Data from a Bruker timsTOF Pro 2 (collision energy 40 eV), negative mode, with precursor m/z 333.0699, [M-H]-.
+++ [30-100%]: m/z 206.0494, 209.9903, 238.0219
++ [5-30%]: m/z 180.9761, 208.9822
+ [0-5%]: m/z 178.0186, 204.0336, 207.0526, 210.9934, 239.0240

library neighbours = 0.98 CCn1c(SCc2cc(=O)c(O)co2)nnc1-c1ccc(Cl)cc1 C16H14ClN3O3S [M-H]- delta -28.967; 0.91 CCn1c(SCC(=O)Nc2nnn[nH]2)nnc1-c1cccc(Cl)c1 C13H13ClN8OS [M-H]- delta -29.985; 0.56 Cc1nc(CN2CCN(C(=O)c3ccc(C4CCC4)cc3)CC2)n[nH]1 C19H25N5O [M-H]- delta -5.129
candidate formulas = C14H15ClN6S (+1.3 ppm), C8H16F2N4O6S (+3.9 ppm), C12H18ClF3O5 (-6.9 ppm), C13H12FN6O2P (+8.5 ppm), C11H19ClN6S2 (-8.8 ppm); 98 CHNOPSFCl formulas within 10 ppm
formula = C14H15ClN6S
fragments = 238.0219 C10H9ClN3S-; 209.9903 C8H5ClN3S-; 208.9822 C8H4ClN3S-; 206.0494 C10H9ClN3-; 178.0186 C6H4N5S-
name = 3-(3-chlorophenyl)-4-ethyl-5-{[2-(1H-1,2,3-triazol-4-yl)ethyl]sulfanyl}-4H-1,2,4-triazole
smiles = CCn1c(SCCc2c[nH]nn2)nnc1-c1cccc(Cl)c1
